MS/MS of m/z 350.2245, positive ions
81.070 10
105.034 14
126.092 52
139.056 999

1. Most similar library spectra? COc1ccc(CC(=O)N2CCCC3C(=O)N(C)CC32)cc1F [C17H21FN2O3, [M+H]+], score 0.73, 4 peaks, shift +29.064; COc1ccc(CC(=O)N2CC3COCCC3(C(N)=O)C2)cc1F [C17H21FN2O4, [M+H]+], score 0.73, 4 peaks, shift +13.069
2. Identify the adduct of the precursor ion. [M+H]+
3. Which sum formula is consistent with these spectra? C19H28FN3O2
4. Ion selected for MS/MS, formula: C19H29FN3O2+
5. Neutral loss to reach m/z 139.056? C11H21N3O
6. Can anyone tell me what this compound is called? 3-{4-[(3-fluoro-4-methoxyphenyl)methyl]piperazine-1-carbonyl}cyclohexan-1-amine
7. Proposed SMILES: COc1ccc(CN2CCN(C(=O)C3CCCC(N)C3)CC2)cc1F
8. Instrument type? Bruker timsTOF Pro 2
9. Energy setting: 40 eV
10. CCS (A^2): 195.1
